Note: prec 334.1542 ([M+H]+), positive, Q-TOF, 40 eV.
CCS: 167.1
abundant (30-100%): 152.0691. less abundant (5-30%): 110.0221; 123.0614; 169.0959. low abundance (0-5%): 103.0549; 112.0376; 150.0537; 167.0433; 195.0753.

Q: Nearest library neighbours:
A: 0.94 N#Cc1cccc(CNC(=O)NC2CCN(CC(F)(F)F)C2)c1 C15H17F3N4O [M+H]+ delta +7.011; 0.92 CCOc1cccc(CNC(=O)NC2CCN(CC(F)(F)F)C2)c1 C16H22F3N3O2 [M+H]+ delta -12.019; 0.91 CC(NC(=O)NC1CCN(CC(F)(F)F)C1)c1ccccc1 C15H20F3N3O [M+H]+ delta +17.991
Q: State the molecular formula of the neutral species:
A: C15H19F4N3O
Q: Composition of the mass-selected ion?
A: C15H20F4N3O+
Q: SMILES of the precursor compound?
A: O=C(NCCc1ccccc1F)NC1CCN(CC(F)(F)F)C1
